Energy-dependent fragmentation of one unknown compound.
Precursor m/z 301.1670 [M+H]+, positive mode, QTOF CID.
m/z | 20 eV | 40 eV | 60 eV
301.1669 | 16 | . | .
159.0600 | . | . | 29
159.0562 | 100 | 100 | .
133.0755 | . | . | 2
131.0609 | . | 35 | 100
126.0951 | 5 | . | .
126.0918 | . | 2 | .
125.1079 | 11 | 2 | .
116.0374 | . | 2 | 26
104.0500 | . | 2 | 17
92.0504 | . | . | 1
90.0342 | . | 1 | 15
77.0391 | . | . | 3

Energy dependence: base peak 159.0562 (C9H7N2O+) at low CE -> 131.0609 (C8H7N2+) at high CE.
{"formula": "C16H20N4O2", "smiles": "CC(CN1CCCC1=O)NC(=O)c1ccc2c(c1)ncn2C"}
